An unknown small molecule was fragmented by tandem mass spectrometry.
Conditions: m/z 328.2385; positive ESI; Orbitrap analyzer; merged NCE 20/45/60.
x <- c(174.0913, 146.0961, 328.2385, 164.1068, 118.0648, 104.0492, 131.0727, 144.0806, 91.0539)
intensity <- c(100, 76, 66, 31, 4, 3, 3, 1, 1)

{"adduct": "[M+H]+", "neutral_mass": "327.2311", "fragments": "174.0913 C11H12NO+; 164.1068 C10H14NO+; 146.0961 C10H12N+; 118.0648 C8H8N+", "formula": "C20H29N3O", "rdbe": "8", "groups": "amide, secondary amine, aniline nitrogen, benzene ring, piperidine, pyrrolidine", "smiles": "O=C(c1cccc(N2CCCC2)c1)N1CCCC(C2CCNC2)C1"}
